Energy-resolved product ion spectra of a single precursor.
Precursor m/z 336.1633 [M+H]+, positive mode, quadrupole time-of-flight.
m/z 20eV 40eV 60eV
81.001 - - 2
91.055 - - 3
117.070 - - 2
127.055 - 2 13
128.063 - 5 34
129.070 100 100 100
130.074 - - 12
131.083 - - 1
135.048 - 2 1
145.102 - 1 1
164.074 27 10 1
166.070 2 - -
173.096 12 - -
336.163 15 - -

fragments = 173.096 C12H13O+; 164.074 C6H14NO2S+; 129.070 C10H9+; 128.063 C10H8+; 127.055 C10H7+
formula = C18H25NO3S
smiles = CC1CN(C(=O)CC2CCc3ccccc3C2)CCS(=O)(=O)C1
